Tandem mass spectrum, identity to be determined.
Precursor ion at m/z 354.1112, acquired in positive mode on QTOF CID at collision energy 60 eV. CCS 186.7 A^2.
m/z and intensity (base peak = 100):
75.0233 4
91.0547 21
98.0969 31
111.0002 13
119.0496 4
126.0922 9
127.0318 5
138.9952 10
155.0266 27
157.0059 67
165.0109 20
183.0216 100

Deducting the [M+H]+ adduct from the precursor gives 354.1112 - 1.0073 = 353.1039 Da.
Taking C17H20ClNO5 from the 87 candidates at 10 ppm (+2.6 ppm error, RDBE 8).
Formulas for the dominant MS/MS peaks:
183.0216 C9H8ClO2+, loss of C8H13NO3
165.0109 C9H6ClO+, loss of C8H15NO4
157.0059 C7H6ClO2+, loss of C10H15NO3
155.0266 C8H8ClO+, loss of C9H13NO4
138.9952 C7H4ClO+, loss of C10H17NO4
126.0922 C7H12NO+, loss of C10H9ClO4
111.0002 C6H4Cl+, loss of C11H17NO5
98.0969 C6H12N+, loss of C11H9ClO5
91.0547 C7H7+, loss of C10H14ClNO5; benzyl/tropylium
Fragment-to-structure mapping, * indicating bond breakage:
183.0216 *Cc1cc(Cl)c2c(c1)OCCO2
98.0969 *C1CCC(C)N(*)C1
The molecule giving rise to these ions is CC1CCC(C(=O)O)CN1C(=O)Cc1cc(Cl)c2c(c1)OCCO2 (C17H20ClNO5).
